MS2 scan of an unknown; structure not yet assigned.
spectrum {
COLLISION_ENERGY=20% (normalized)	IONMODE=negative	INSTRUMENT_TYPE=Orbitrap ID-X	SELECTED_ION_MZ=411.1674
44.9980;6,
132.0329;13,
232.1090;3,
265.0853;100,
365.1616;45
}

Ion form [M+HCOO]-; neutral M computed as 411.1674 - 44.9982 = 366.1692.
A 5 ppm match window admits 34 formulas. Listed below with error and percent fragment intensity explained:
C20H22N4O3 0.0 ppm, 100%
C15H23ClN8O +2.4 ppm, 100%
C14H23N8O2P +2.8 ppm, 100%
C15H22F4N4O2 +3.6 ppm, 98%
C13H19FN10O2 +4.2 ppm, 100%
Parsimony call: C20H22N4O3 (0.0 ppm, RDBE 12) beats C15H23ClN8O, which covers the fragments equally but needs more heteroatom kinds.
Identify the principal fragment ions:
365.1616 C20H21N4O3-, loss of formic acid from the adduct (CH2O2)
232.1090 C12H14N3O2-, loss of C9H9NO3
132.0329 C7H4N2O-, loss of C14H19N2O4
Structural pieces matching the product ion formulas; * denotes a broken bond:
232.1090 *Nc1ccc2onc(CN3CCOCC3)c2c1
132.0329 *Nc1ccc2onc(*)c2c1
Solution: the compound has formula C20H22N4O3 and SMILES O=C(NCc1ccccc1)Nc1ccc2onc(CN3CCOCC3)c2c1.
